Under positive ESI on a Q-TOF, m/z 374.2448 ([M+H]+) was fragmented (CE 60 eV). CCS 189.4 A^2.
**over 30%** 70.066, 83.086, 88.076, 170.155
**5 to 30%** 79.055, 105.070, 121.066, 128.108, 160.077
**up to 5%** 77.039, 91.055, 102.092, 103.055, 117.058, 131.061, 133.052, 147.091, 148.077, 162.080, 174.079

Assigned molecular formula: C21H31N3O3. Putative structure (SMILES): Cc1cc(C)cc(OCc2noc(CN(CC(C)O)C3CCCCC3)n2)c1. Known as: 1-[cyclohexyl({3-[(3,5-dimethylphenoxy)methyl]-1,2,4-oxadiazol-5-yl}methyl)amino]propan-2-ol.
